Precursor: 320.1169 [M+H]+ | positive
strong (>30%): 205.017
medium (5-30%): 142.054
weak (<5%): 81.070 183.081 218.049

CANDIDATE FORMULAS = C9H18ClN9S (+0.6 ppm), C7H20ClFN7O2P (+2.4 ppm), C16H18ClN3O2 (+2.7 ppm), C15H23Cl2NO2 (-3.0 ppm); 55 CHNOPSFCl formulas within 10 ppm
FORMULA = C16H18ClN3O2
SMILES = O1CC(NC(=O)c2ccn(-c3ccc(Cl)cc3)n2)CC1(C)C
INSTRUMENT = Bruker timsTOF Pro 2
COLLISION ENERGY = 40 eV
CCS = 178.5
